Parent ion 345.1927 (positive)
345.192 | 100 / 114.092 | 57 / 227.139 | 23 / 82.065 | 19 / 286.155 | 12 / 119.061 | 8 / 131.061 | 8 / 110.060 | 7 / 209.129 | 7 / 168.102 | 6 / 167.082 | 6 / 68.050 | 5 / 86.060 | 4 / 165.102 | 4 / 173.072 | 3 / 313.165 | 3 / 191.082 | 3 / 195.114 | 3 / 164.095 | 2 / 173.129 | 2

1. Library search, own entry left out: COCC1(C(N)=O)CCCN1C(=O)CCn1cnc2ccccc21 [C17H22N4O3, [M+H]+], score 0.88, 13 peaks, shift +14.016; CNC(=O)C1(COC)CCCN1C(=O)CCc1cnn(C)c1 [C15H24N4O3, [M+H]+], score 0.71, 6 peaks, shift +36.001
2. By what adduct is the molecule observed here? [M+H]+
3. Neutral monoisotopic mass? 344.1848
4. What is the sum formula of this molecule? C18H24N4O3
5. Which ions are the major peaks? 286.155 C16H20N3O2+; 227.139 C11H19N2O3+; 209.129 C11H17N2O2+; 131.061 C8H7N2+; 119.061 C7H7N2+; 114.092 C6H12NO+; 110.060 C6H8NO+; 82.065 C5H8N+
6. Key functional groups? amide, methoxy, benzene ring, pyrrolidine, imidazole
7. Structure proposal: CNC(=O)C1(COC)CCCN1C(=O)CCn1cnc2ccccc21
8. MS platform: Bruker timsTOF Pro 2
9. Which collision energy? stepped 20/40/60 eV
10. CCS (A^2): 178.8
